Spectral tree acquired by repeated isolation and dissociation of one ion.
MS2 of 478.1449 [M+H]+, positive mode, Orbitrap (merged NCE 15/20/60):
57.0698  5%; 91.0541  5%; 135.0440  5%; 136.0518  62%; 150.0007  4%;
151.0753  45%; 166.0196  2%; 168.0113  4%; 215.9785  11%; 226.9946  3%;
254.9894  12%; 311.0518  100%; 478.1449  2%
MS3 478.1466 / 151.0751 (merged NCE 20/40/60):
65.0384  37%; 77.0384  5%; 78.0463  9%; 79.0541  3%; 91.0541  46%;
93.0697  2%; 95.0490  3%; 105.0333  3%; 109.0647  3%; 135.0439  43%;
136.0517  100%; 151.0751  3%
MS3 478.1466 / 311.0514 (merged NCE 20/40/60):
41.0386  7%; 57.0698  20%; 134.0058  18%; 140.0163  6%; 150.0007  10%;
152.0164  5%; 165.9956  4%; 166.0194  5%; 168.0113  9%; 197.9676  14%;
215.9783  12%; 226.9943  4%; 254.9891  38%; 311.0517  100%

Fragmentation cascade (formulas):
C22H28N3O5S2+, minus C13H17N3O3S2 gives C9H11O2+
C22H28N3O5S2+, minus C9H13NO2 gives C13H15N2O3S2+
- Anyone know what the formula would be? C22H27N3O5S2
- Enter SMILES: CCCCN1C(SCC(=O)NCc2cccc(OC)c2OC)=NS(=O)(=O)c2ccccc21
